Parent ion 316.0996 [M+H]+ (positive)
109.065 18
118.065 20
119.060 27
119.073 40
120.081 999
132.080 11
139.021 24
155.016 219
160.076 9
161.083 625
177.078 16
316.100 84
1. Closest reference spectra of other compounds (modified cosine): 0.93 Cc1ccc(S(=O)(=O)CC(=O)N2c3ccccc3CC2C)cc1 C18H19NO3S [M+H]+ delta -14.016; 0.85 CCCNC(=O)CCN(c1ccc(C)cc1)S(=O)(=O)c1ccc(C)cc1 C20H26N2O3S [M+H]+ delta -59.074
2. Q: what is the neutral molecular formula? C17H17NO3S
3. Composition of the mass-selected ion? C17H18NO3S+
4. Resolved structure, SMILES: Cc1ccc(S(=O)(=O)CC(=O)N2CCc3ccccc32)cc1
5. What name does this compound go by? 1-(2,3-dihydro-1H-indol-1-yl)-2-[(4-methylphenyl)sulfonyl]ethanone
6. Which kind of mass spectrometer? Orbitrap ID-X
7. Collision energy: 30% (normalized)
